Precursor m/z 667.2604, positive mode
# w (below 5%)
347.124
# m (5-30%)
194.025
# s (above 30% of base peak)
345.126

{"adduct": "[2M+Na]+", "neutral_mass": "322.1351", "formula": "C16H22N2O3S", "smiles": "OC(=O)C1CC2CCCCC2N1C(=O)c1csc(C(C)C)n1", "name": "1-[2-(propan-2-yl)-1,3-thiazole-4-carbonyl]-octahydro-1H-indole-2-carboxylic acid", "instrument": "Bruker timsTOF Pro 2", "collision_energy": "40 eV", "ccs": "255.7"}
